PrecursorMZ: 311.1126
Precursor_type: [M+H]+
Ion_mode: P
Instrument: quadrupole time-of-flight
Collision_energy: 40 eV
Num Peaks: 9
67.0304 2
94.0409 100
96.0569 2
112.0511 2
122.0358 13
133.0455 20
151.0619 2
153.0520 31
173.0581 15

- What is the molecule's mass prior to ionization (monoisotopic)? 310.1041
- Can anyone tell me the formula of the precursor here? C14H14F3N4O+
- Formula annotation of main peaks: 173.0581 C9H8F3+; 122.0358 C5H4N3O+
- Give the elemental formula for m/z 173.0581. C9H8F3+
- The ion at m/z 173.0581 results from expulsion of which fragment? C5H6N4O
- Candidate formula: C14H13F3N4O
- What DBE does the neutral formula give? 9
- Substructures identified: amide; benzene ring; trifluoromethyl
- Structure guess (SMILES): Nc1nccnc1C(=O)NCCc1ccc(C(F)(F)F)cc1
